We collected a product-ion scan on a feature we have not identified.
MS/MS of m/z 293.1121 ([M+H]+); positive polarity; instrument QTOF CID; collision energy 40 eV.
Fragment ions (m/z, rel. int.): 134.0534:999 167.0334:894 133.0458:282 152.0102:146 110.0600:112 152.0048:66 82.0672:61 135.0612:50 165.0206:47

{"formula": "C15H17FN2OS", "groups": "secondary amine, thioether, benzene ring, aryl fluoride", "smiles": "Cc1noc(C)c1CNC1CCSc2c(F)cccc21"}
